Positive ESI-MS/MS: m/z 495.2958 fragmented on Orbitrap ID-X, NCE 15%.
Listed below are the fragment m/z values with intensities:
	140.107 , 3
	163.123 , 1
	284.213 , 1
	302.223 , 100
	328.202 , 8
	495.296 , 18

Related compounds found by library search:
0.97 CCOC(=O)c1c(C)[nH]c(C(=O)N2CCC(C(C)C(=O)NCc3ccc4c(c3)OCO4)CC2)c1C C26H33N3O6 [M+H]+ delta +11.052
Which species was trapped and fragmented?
[M+H]+
Possible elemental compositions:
C28H38N4O4 (-1.6 ppm), C19H40FN8O4P (-1.8 ppm), C25H45ClF2N2OS (-4.8 ppm); 68 CHNOPSFCl formulas within 5 ppm
What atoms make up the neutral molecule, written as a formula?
C28H38N4O4
Functional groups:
ester, amide, aniline nitrogen, benzene ring, piperidine, piperazine
Assigned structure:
CCOC(=O)c1c(C)[nH]c(C(=O)N2CCC(C(C)C(=O)N3CCN(c4ccccc4)CC3)CC2)c1C
